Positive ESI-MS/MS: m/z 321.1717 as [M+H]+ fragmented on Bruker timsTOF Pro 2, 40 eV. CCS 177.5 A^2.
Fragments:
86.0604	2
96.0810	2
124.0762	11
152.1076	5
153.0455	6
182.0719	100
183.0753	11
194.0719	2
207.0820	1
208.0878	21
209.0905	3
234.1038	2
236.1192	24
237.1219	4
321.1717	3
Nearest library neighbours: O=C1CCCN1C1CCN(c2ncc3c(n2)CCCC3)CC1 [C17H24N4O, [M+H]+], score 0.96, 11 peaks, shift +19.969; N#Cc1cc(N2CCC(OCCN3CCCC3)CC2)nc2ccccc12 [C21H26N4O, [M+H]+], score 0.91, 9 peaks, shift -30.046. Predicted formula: C19H20N4O. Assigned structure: N#Cc1cc(N2CCC(N3CCCC3=O)CC2)nc2ccccc12.
